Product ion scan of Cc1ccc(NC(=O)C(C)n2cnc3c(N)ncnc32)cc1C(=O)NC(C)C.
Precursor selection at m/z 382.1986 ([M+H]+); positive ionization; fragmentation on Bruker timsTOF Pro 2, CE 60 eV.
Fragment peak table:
# dominant (above 30% of base peak)
136.0623 / 145.0514 / 148.0624 / 162.0782
# intermediate (5-30%)
108.0558 / 117.0588 / 118.0401 / 119.0367 / 132.0814 / 134.0970 / 135.0668 / 160.0764
CCS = 191.5
